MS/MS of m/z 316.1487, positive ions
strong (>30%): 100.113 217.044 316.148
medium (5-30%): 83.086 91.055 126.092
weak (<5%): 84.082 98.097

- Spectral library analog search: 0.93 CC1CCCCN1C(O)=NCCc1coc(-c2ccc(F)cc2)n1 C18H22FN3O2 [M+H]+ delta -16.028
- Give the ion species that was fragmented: [M+H]+
- What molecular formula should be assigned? C17H21N3OS
- Key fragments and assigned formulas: 217.044 C11H9N2OS+; 126.092 C7H12NO+; 100.113 C6H14N+
- Which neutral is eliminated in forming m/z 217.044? C6H13N
- Which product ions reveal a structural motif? 91.055 = benzyl/tropylium; 84.082 = tetrahydropyridinium (piperidine type)
- Any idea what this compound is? N-(5-benzyl-1,3-thiazol-2-yl)-3-methylpiperidine-1-carboxamide
- Best-matching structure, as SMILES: CC1CCCN(C(=O)Nc2ncc(Cc3ccccc3)s2)C1
- Instrument: Bruker timsTOF Pro 2
- Which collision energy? stepped 20/40/60 eV
- CCS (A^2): 181.0
